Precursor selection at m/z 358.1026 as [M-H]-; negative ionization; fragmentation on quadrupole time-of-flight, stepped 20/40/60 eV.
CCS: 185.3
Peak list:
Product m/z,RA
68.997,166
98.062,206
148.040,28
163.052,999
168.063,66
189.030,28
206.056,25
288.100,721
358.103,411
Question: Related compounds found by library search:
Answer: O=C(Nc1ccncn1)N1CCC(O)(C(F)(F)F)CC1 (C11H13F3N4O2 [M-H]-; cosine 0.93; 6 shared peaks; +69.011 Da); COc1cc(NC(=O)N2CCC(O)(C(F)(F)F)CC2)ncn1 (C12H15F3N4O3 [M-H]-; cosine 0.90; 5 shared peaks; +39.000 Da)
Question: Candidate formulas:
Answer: C15H16F3N3O4 (+1.6 ppm), C11H18FN9S2 (-3.3 ppm), C21H14FN3O2 (+8.0 ppm), C14H22N3O4PS (+8.4 ppm); 93 CHNOPSFCl formulas within 10 ppm
Question: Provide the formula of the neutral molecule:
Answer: C15H16F3N3O4
Question: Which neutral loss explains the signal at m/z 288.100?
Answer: CHF3
Question: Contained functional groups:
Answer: alcohol; urea; piperidine; furan; trifluoromethyl
Question: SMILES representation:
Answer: o1nc(NC(=O)N2CCC(O)(C(F)(F)F)CC2)cc1-c1ccoc1C
